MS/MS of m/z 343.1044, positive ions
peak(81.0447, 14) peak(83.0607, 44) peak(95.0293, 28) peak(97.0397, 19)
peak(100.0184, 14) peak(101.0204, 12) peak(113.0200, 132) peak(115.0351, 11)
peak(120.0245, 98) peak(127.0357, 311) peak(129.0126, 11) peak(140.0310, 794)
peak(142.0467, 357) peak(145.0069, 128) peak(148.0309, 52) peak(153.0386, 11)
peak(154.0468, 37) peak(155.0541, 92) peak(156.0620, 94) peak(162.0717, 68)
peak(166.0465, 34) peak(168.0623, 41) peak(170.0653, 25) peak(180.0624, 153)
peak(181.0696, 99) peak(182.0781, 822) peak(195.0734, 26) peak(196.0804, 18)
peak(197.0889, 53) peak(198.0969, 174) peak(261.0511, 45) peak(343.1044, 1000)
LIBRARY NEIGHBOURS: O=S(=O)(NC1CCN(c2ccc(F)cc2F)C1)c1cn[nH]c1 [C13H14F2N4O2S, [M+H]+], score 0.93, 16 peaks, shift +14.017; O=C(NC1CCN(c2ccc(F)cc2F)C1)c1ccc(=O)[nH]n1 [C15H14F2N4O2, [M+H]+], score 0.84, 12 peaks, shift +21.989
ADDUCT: [M+H]+
NEUTRAL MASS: 342.0962
FORMULA: C14H16F2N4O2S
GROUPS: aniline nitrogen; sulfonamide; benzene ring; pyrrolidine; pyrazole; aryl fluoride
SMILES: C1CN(c2ccc(F)cc2F)CC1NS(=O)(=O)c1cnn(C)c1
NAME: N-[1-(2,4-difluorophenyl)pyrrolidin-3-yl]-1-methyl-1H-pyrazole-4-sulfonamide
INSTRUMENT: Bruker timsTOF Pro 2
COLLISION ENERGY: stepped 20/40/60 eV
CCS: 172.2
